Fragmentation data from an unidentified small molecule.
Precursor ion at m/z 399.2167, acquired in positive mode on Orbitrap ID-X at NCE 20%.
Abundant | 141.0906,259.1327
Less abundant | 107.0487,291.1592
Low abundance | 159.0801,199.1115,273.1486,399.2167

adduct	[M+H]+
formula	C24H30O5
smiles	COc1ccccc1C1C2=C(CC(C)(C)CC2=O)OC2(O)CC(C)(C)CC(=O)C12
